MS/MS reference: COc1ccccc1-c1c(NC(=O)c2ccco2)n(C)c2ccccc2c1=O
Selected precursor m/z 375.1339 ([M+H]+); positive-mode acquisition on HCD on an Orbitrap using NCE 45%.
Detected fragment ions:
strong (>30%): 282.1125 95.0125 [C5H3O2+]
medium (5-30%): 375.1333 [C22H19N2O4+] 250.0861 [C16H12NO2+] 134.0598 146.0598 307.1076 [C18H15N2O3+] 267.0889 281.1283 [C17H17N2O2+] 343.1070 [C21H15N2O3+]
weak (<5%): 249.1026 [C16H13N2O+] 94.0284 [C5H4NO+] 174.0788 [C10H10N2O+] 266.0812 121.0643
